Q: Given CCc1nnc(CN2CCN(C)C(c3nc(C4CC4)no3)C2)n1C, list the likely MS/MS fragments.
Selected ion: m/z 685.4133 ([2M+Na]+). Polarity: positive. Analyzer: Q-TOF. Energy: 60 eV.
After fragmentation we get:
strong (>30%): 244.154 [C11H19N5Na+]
medium (5-30%): 111.091 [C6H11N2+] 147.078 147.082 148.072 148.085 [C6H11N3Na+]
